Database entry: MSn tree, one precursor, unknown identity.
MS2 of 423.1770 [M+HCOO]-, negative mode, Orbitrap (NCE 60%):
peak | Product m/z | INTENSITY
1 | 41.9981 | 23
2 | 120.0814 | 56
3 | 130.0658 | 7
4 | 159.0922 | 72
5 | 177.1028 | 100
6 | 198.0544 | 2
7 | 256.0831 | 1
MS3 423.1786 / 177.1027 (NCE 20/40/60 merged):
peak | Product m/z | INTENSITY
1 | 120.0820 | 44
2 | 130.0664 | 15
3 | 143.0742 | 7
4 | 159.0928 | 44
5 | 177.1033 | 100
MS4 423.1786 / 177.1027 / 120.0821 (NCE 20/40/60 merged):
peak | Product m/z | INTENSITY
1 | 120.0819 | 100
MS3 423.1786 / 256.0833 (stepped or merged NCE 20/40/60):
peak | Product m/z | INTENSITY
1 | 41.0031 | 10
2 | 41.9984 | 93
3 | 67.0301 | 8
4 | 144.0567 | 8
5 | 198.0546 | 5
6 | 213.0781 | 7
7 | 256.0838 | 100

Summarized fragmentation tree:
C21H23N6O4-, minus C11H10N4O3 gives C10H13N2O-, minus C2H3NO gives C8H10N-
C21H23N6O4-, minus C9H13NO2 gives C12H10N5O2-
Question: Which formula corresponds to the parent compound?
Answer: C20H22N6O2
Question: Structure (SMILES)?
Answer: Cc1cccc(C)c1NC(=O)CNC(=O)NCc1ccnc(-n2ccnc2)c1
